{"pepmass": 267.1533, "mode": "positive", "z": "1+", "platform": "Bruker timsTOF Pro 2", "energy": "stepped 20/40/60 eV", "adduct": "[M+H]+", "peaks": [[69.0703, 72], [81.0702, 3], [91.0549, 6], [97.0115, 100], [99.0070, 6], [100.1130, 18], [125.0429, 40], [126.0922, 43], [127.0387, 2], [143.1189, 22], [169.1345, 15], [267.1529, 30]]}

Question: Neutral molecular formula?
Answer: C14H22N2OS
Question: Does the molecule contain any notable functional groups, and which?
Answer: urea, thiophene
Question: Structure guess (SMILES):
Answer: CC(Cc1ccsc1)NC(=O)N(C)CC1CCC1
